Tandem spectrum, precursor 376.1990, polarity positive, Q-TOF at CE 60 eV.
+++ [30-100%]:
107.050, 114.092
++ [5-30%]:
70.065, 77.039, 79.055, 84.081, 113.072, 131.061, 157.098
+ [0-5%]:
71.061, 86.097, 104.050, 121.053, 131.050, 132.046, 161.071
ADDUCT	[M+H]+
FRAGMENTS	157.098 C7H13N2O2+, 114.092 C6H12NO+, 107.050 C7H7O+
FORMULA	C18H25N5O4
SMILES	c1(C)nc(C(NC(=O)NCCN2CCOCC2)c2ccccc2OC)no1
NAME	3-[(2-methoxyphenyl)(5-methyl-1,2,4-oxadiazol-3-yl)methyl]-1-[2-(morpholin-4-yl)ethyl]urea
